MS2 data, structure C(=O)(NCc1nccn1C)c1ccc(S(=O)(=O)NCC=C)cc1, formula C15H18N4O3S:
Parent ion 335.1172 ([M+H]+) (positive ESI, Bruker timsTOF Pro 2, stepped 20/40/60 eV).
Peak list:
strong (>30%): 95.061 335.118
medium (5-30%): 160.076 224.038
weak (<5%): 83.061 105.034 117.058 121.029
